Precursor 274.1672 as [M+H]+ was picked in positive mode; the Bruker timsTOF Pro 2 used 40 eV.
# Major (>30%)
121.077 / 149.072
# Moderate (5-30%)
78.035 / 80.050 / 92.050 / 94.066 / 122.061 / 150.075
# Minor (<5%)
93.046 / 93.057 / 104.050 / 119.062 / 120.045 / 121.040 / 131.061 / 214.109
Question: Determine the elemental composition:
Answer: C14H19N5O
Question: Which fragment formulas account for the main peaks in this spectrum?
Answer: 149.072 C8H9N2O+, 121.077 C7H9N2+, 78.035 C5H4N+
Question: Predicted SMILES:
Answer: CC(C)n1cc(NC(=O)c2cccnc2N(C)C)cn1
